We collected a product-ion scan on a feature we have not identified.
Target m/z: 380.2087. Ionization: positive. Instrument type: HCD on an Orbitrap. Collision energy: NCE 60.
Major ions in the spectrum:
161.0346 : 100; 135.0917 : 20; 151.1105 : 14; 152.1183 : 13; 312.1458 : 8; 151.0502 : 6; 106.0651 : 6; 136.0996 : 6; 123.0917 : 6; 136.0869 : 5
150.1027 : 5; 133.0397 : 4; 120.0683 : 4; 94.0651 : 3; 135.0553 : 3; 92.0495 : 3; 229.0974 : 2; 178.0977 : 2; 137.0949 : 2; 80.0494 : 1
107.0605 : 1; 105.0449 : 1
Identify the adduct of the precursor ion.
[M+H]+
From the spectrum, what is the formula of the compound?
C21H25N5O2
Deduced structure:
CN(C)c1cc(CNC(=O)c2ccc3c(c2)[nH]c(=O)n3C2CCCC2)ccn1
Assigned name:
1-cyclopentyl-N-{[2-(dimethylamino)pyridin-4-yl]methyl}-2-oxo-2,3-dihydro-1H-1,3-benzodiazole-5-carboxamide
